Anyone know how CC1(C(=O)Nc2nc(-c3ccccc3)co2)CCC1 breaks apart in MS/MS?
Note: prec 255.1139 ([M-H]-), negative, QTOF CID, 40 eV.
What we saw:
{83.0519 / 7 "C5H7O-", 96.0450 / 4 "C5H6NO-", 124.0409 / 11, 137.0715 / 7 "C7H9N2O-", 156.0824 / 5, 157.0434 / 6, 158.0484 / 100 "C9H6N2O-", 167.0605 / 7 "C11H7N2-", 169.0435 / 6, 171.0587 / 4 "C10H7N2O-", 183.0165 / 4, 183.0948 / 11 "C12H11N2-", 185.0346 / 5 "C10H5N2O2-", 197.0284 / 10, 198.0459 / 7 "C11H6N2O2-", 199.0842 / 5, 227.0814 / 11 "C13H11N2O2-"}
CCS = 168.4
